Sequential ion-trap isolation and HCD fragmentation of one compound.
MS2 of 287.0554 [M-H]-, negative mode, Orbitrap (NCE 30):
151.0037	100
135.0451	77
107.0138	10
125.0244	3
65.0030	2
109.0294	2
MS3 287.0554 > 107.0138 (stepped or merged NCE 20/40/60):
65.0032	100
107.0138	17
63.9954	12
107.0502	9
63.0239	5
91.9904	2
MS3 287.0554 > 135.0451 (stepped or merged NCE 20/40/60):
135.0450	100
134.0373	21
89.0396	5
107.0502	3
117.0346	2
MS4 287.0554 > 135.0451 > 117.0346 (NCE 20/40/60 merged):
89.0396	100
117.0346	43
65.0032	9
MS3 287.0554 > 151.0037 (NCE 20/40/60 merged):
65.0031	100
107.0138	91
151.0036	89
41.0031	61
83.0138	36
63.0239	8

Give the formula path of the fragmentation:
C15H11O6- -(C9H8O4)-> C6H3O2-
C15H11O6- -(C7H4O4)-> C8H7O2- -(H2O)-> C8H5O-
C15H11O6- -(C8H8O2)-> C7H3O4-
1. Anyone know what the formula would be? C15H12O6
2. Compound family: Flavonoids / Flavans
3. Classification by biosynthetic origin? Shikimates and Phenylpropanoids > Flavonoids
4. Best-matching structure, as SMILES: O=C1CC(c2ccc(O)c(O)c2)Oc2cc(O)cc(O)c21
5. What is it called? Eriodictyol
6. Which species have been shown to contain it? Vicia faba, Arachis hypogaea, Xerochrysum bracteatum, among others
